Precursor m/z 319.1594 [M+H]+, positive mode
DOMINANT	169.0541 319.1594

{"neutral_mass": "318.1514", "formula": "C16H22N4OS", "rdbe": "8", "name": "6-amino-2-{[2-(2-isopropyl-5-methylphenoxy)ethyl]sulfanyl}-4-pyrimidinylamine", "smiles": "Cc1ccc(C(C)C)c(OCCSc2nc(N)cc(N)n2)c1", "instrument": "Orbitrap ID-X", "collision_energy": "NCE 20"}
